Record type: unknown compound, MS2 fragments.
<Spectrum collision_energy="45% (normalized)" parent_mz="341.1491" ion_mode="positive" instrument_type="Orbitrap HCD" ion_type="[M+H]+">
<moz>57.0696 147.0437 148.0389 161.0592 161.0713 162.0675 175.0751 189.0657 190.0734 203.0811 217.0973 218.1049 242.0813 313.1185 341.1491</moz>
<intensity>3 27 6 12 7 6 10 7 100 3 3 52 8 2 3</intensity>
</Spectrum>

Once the [M+H]+ adduct is accounted for, M = 341.1491 - 1.0073 = 340.1418 Da.
Note: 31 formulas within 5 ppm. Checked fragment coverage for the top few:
C14H21ClN6O2 +1.1 ppm, 100%
C19H20N2O4 -1.4 ppm, 100%
C13H21N6O3P +1.6 ppm, 100%
C12H17FN8O3 +3.1 ppm, 99%
C12H20N8O2S -3.4 ppm, 100%
Coverage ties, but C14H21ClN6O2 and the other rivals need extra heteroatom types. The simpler C19H20N2O4 is right (-1.4 ppm; RDBE 11).
Explaining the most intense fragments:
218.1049 C12H14N2O2+, loss of C7H7O2
190.0734 C10H10N2O2+, loss of C9H11O2
189.0657 C10H9N2O2+, loss of C9H12O2
161.0713 C9H9N2O+, loss of C10H12O3
Proposed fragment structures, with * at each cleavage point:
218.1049 *c1c(-c2ccc(OCC)cc2O)n[nH]c1C
The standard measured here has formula C19H20N2O4 and structure CCOc1ccc(-c2n[nH]c(C)c2Oc2cccc(OC)c2)c(O)c1.
